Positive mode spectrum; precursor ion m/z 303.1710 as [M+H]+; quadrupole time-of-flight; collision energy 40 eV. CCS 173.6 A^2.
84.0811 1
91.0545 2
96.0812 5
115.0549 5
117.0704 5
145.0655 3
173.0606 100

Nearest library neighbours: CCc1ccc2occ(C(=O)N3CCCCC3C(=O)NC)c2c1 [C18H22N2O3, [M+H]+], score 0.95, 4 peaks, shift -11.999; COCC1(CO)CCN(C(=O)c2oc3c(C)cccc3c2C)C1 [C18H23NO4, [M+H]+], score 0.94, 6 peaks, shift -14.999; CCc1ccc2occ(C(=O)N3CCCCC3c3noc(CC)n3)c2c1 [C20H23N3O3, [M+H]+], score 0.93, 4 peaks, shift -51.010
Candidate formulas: C12H25F3N2OS (-0.8 ppm), C14H23FN2O4 (-1.5 ppm), C8H24FN6O3P (+1.9 ppm), C17H22N2O3 (+2.3 ppm), C16H27ClO3 (-3.8 ppm); 21 CHNOPSFCl formulas within 10 ppm
Elemental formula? C17H22N2O3
Precursor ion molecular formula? C17H23N2O3+
Major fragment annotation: 173.0606 C11H9O2+; 117.0704 C9H9+; 96.0812 C6H10N+
Please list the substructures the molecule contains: amide; alcohol; primary amine; benzene ring; piperidine; furan
What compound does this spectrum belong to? 4-(aminomethyl)-1-(5,6-dimethyl-1-benzofuran-3-carbonyl)piperidin-4-ol
Resolved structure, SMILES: C1(O)(CN)CCN(C(=O)c2coc3cc(C)c(C)cc23)CC1
